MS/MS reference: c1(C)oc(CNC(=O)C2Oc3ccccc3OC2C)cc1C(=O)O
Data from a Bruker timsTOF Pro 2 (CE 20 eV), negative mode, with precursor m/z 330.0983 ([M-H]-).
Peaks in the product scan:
108.0223|48 <C6H4O2->, 109.0304|130 <C6H5O2->
110.0617|999 <C6H8NO->, 137.0242|45 <C7H5O3->
178.0869|60 <C10H12NO2->, 192.0665|61 <C10H10NO3->
286.1085|54 <C16H16NO4->, 330.0994|378 <C17H16NO6->
CCS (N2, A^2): 189.4
